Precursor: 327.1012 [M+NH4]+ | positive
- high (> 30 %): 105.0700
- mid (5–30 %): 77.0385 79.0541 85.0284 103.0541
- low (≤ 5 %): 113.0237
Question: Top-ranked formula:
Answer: C14H15NO5S
Question: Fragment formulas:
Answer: 105.0700 C8H9+, 79.0541 C6H7+, 77.0385 C6H5+
Question: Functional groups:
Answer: ester, methoxy, sulfonamide, benzene ring, furan
Question: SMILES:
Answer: COC(=O)c1ccc(S(=O)(=O)NCc2ccccc2C)o1
Question: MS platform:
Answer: Bruker timsTOF Pro 2
Question: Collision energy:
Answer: 60 eV
Question: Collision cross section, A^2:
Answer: 167.2
